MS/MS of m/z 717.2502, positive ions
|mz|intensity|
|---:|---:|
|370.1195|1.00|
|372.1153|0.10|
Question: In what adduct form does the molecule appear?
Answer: [2M+Na]+
Question: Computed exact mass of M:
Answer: 347.1304
Question: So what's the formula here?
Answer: C17H21N3O3S
Question: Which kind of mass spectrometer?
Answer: Bruker timsTOF Pro 2
Question: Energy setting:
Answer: stepped 20/40/60 eV
Question: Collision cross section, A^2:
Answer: 268.8
